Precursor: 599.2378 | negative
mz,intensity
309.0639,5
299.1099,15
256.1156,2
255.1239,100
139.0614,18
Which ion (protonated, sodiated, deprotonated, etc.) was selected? [2M-H]-
Chemical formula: C15H16N4O3
Instrument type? Bruker timsTOF Pro 2
Collision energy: 40 eV
CCS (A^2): 247.3
